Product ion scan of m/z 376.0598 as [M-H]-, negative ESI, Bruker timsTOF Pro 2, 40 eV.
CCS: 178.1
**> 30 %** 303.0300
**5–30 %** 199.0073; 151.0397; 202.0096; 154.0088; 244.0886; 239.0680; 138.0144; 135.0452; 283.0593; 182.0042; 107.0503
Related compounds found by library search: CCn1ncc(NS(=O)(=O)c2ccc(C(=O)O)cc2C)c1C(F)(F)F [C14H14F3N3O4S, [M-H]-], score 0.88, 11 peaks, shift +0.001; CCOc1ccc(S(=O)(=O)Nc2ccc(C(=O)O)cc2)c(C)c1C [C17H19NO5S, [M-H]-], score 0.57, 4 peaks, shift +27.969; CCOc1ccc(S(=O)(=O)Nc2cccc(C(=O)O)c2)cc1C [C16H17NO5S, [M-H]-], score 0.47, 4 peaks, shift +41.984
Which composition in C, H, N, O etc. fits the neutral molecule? C14H14F3N3O4S
What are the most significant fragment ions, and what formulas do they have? 202.0096 C6H5FN3O2S-, 199.0073 C8H7O4S-, 135.0452 C8H7O2-, 107.0503 C7H7O-
What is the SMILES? CCn1ncc(NS(=O)(=O)c2ccc(C(=O)O)c(C)c2)c1C(F)(F)F
